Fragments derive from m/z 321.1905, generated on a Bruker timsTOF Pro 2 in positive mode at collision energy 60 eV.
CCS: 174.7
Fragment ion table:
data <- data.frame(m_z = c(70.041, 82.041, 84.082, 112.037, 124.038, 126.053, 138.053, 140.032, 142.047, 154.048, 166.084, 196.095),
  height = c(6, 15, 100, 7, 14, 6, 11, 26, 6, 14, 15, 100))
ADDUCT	[M+H]+
CANDIDATE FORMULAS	C15H28O7 (-0.9 ppm), C11H24F4N4O2 (-1.0 ppm), C11H25ClN8O (-2.4 ppm), C14H23F3N4O (+2.6 ppm); 20 CHNOPSFCl formulas within 10 ppm
FORMULA	C14H23F3N4O
SMILES	CC1(C)CN(Cc2ncnn2C(C)(C)C)CC(C(F)(F)F)O1
NAME	4-[(1-tert-butyl-1H-1,2,4-triazol-5-yl)methyl]-2,2-dimethyl-6-(trifluoromethyl)morpholine
